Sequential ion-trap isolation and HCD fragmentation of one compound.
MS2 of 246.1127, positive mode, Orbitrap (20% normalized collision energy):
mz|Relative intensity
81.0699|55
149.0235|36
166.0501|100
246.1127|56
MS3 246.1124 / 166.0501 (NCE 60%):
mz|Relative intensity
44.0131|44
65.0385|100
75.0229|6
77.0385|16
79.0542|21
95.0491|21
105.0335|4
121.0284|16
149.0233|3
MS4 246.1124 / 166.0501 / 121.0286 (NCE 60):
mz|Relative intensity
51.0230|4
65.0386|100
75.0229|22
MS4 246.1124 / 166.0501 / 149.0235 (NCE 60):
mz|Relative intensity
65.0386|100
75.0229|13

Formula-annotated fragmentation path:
C14H16NO3+, minus C6H8 gives C8H8NO3+, minus CH3NO gives C7H5O2+
C14H16NO3+, minus C6H8 gives C8H8NO3+, minus H3N gives C8H5O3+
{"adduct": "[M+H]+", "formula": "C14H15NO3", "name": "3-[(cyclohex-3-en-1-yl)carbamoyl]benzoic acid", "smiles": "O=C(O)c1cccc(C(=O)NC2CC=CCC2)c1"}
